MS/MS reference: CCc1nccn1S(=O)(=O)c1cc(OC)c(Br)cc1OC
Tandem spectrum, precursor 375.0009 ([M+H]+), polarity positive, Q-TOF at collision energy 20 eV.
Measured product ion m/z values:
m/z 375.002: 999
m/z 278.933: 551
m/z 230.966: 246
m/z 214.970: 788
m/z 186.975: 136
m/z 184.960: 53
m/z 159.023: 71
m/z 136.052: 317
m/z 108.057: 252
